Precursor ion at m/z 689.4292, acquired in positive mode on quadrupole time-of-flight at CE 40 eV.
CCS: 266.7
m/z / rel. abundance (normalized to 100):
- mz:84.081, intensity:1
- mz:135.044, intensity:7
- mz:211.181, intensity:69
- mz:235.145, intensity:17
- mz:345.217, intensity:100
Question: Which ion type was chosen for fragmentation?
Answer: [2M+H]+
Question: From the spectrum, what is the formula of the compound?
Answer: C20H28N2O3
Question: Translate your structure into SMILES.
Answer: Cc1ccc(O)c(C(=O)N2CCC(NC(=O)C3CCCCC3)CC2)c1
